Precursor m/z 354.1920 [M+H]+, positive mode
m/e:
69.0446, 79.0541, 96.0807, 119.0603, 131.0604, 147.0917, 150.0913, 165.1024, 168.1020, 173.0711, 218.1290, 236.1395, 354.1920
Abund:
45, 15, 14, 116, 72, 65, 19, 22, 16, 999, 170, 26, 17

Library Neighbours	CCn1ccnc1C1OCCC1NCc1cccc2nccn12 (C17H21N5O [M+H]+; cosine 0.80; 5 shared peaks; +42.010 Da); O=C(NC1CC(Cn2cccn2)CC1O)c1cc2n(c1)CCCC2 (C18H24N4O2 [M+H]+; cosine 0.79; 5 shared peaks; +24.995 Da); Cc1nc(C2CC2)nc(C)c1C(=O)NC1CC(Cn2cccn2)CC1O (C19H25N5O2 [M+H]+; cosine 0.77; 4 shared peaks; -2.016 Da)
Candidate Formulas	C19H23N5O2 (-1.3 ppm), C11H25ClFN9O (-2.1 ppm), C14H23F4N5O (+2.4 ppm), C13H28ClN5O4 (+4.9 ppm); 18 CHNOPSFCl formulas within 5 ppm
Formula	C19H23N5O2
Fragments	218.1290 C12H16N3O+, 173.0711 C10H9N2O+, 147.0917 C9H11N2+, 131.0604 C8H7N2+, 119.0603 C7H7N2+, 69.0446 C3H5N2+
Smiles	O=C(CCn1ccc2cccnc21)NC1CC(Cn2cccn2)CC1O
Instrument	Orbitrap ID-X
Collision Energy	NCE 30
